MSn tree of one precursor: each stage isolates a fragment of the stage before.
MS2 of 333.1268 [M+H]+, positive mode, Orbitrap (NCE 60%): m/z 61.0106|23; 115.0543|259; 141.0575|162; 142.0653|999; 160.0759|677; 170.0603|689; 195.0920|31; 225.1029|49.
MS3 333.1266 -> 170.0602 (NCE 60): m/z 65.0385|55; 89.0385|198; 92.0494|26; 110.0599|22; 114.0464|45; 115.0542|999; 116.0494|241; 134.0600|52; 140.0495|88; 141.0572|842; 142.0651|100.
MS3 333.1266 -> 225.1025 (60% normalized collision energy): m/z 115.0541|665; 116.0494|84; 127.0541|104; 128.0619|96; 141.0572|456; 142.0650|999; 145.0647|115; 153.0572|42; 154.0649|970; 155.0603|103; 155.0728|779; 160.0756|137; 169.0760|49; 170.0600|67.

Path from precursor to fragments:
C17H21N2O3S+ -(C6H13NO2S)-> C11H8NO+
C17H21N2O3S+ -(C3H8O2S)-> C14H13N2O+
FORMULA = C17H20N2O3S
CLASS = Carboxylic acids and derivatives / Amino acids, peptides, and analogues
SMILES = COC(=O)C(CCSC)NC(=O)c1cccc(-n2cccc2)c1
